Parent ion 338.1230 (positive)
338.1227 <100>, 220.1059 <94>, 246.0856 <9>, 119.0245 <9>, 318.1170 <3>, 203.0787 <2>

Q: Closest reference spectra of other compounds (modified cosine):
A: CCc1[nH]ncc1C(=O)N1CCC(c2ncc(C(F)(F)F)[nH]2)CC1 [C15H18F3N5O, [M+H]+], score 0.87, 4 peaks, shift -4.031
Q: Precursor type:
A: [M+H]+
Q: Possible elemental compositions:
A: C11H20ClN5O5 (+1.3 ppm), C15H14F3N5O (+2.0 ppm), C13H20FNO8 (-4.7 ppm), C10H17F2N7O2S (+7.3 ppm); 57 CHNOPSFCl formulas within 10 ppm
Q: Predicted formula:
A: C15H14F3N5O
Q: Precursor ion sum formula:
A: C15H15F3N5O+
Q: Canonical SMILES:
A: [nH]1cc(C(=O)N2CCCC(c3ncc(C(F)(F)F)[nH]3)C2)cc1C#N
Q: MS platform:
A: Bruker timsTOF Pro 2
Q: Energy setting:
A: 20 eV
Q: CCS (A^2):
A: 177.5
